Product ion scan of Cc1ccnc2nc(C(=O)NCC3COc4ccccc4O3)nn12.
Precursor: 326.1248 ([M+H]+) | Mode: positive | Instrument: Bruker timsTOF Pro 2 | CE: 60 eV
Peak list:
77.0387 21 C6H5+
79.0292 11
81.0336 4 C5H5O+
91.0544 34 C7H7+
93.0448 55
95.0489 2 C6H7O+
103.0546 14 C8H7+
106.0401 19
107.0477 4 C7H7O+
109.0285 4 C6H5O2+
119.0489 4 C8H7O+
121.0287 27 C7H5O2+
121.0648 3 C8H9O+
131.0495 2 C9H7O+
134.0591 3 C8H8NO+
135.0668 24 C6H7N4+
159.0675 3
160.0621 5 C7H6N5+
161.0460 100 C7H5N4O+
179.0574 3
CCS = 167.5
